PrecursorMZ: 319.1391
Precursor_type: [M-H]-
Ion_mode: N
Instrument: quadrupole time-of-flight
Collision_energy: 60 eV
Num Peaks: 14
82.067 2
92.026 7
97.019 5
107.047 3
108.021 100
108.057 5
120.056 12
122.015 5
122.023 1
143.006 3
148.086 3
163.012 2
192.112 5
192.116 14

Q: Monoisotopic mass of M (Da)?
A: 320.1460
Q: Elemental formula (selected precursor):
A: C13H18F3N4O2-
Q: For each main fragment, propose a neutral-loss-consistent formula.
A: 122.015 C5HFN3-; 108.057 C5H6N3-; 107.047 C5H5N3-
Q: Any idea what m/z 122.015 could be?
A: C5HFN3-
Q: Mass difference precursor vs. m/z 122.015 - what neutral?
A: C8H17F2NO2
Q: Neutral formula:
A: C13H19F3N4O2
Q: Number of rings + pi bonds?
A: 5
Q: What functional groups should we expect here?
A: methoxy; urea; piperidine; pyrazole; trifluoromethyl
Q: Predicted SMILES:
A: COCC1CCCN(C(=O)Nc2cnn(CC(F)(F)F)c2)C1
